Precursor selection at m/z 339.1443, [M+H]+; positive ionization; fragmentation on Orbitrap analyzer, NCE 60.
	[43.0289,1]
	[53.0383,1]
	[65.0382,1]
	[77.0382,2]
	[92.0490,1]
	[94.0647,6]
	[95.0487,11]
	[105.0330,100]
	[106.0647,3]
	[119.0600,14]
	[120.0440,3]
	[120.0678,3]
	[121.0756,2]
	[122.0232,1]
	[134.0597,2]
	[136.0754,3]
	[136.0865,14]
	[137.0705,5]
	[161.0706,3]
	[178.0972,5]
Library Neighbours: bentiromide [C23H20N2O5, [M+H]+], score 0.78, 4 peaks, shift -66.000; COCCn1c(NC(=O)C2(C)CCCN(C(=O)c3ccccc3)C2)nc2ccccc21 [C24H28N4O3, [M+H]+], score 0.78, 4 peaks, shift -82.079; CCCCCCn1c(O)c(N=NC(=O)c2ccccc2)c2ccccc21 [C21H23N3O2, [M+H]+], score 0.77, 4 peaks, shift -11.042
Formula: C18H18N4O3
Fragments: 178.0972 C9H12N3O+, 136.0865 C7H10N3+, 120.0440 C7H6NO+, 119.0600 C7H7N2+, 105.0330 C7H5O+, 94.0647 C6H8N+
Smiles: N(N=Cc1ccc(NC(C)=O)cc1)C(=O)CNC(=O)c1ccccc1
Name: N-(2-{2-[4-(acetylamino)benzylidene]hydrazino}-2-oxoethyl)benzamide
